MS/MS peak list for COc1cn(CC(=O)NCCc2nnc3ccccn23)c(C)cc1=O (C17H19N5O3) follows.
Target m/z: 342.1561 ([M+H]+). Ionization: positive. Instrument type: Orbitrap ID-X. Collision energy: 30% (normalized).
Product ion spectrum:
Strong (30-100%): 180.0655
Medium (5-30%): 152.0705 / 203.0927
